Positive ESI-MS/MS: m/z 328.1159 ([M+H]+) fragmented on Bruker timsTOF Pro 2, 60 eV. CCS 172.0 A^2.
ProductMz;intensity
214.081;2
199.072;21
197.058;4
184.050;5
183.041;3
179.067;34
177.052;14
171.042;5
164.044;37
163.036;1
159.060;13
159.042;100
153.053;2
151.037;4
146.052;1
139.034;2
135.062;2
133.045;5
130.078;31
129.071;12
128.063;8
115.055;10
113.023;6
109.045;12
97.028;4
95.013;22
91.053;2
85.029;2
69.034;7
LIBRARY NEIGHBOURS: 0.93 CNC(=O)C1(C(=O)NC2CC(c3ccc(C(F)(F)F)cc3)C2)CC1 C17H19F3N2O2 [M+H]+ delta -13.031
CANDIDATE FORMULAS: C11H22NO8P (+1.0 ppm), C16H16F3NO3 (+1.2 ppm), C14H13N7O3 (+1.9 ppm), C16H19F2NO2S (-5.6 ppm); 54 CHNOPSFCl formulas within 10 ppm
FORMULA: C16H16F3NO3
SMILES: O=C(O)C1(C(=O)N2CCC(c3cccc(C(F)(F)F)c3)C2)CC1
